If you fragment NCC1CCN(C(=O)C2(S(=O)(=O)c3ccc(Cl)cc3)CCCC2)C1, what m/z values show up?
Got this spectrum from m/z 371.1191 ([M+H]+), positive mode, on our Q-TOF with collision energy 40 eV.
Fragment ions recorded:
Tall (over 30%): 195.1493 [C11H19N2O+], 196.1571 [C11H20N2O+], 95.0492 [C6H7O+], 158.9678 [C6H4ClOS+], 83.0732 [C5H9N+]. Medium (5 to 30%): 101.1078 [C5H13N2+], 84.0816 [C5H10N+], 82.0650 [C5H8N+].
Collision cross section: 182.2
